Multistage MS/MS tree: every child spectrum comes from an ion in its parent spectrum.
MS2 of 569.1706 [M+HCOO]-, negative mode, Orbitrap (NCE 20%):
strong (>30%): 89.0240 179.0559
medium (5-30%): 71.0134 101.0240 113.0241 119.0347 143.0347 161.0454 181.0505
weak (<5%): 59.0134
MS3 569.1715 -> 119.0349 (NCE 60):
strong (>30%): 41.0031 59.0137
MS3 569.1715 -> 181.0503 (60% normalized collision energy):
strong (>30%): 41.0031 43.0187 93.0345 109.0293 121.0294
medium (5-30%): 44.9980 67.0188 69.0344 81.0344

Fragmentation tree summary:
C22H33O17- -(C18H26O13)-> C4H7O4-
C22H33O17- -(C13H24O13)-> C9H9O4-
Which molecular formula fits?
C21H32O15
Likely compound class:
Lipids and lipid-like molecules > Prenol lipids > Terpene glycosides
Metabolite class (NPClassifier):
Terpenoids > Monoterpenoids > Iridoids monoterpenoids
Can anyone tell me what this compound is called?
Melittoside
Enter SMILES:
OCC1=CC(O)C2(OC3OC(CO)C(O)C(O)C3O)C=COC(OC3OC(CO)C(O)C(O)C3O)C12
Literature-reported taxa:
Rehmannia glutinosa, Volkameria inermis, Plantago subulata and others
